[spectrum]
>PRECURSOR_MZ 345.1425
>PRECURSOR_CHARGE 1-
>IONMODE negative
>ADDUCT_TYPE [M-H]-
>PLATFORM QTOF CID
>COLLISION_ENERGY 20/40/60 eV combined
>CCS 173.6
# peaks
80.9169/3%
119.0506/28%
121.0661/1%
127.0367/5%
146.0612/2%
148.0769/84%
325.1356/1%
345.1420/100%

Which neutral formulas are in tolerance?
C19H20F2N2O2 (+1.4 ppm), C11H27N2O8P (-2.1 ppm), C14H18F4N6 (-9.0 ppm); 67 CHNOPSFCl formulas within 10 ppm
So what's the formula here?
C19H20F2N2O2
m/z 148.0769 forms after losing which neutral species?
C10H9F2NO
Proposed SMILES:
CC(Cc1c(F)cccc1F)NC(=O)N1CCc2ccc(O)cc2C1
